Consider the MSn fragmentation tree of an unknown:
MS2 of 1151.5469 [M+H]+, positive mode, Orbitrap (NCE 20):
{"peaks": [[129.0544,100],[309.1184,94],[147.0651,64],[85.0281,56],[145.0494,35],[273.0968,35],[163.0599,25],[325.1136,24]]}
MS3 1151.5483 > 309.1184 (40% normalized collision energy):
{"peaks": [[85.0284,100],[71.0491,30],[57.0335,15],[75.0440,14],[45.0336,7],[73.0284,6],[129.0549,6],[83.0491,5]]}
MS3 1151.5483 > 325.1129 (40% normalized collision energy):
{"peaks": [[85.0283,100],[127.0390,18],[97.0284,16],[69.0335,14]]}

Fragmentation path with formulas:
C54H87O26+ -(C42H66O17)-> C12H21O9+
C54H87O26+ -(C42H66O16)-> C12H21O10+
Question: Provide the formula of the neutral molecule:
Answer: C54H86O26
Question: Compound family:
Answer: Terpene glycosides
Question: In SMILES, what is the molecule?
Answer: CC1OC(OC2C(CO)OC(OCC3OC(OC(=O)C45CCC6(C)C(=CCC7C8(C)CC(O)C(O)C(C)(C(=O)O)C8CCC76C)C4CC(C)(C)CC5O)C(OC4OC(CO)C(O)C(O)C4O)C(O)C3O)C(O)C2O)C(O)C(O)C1O
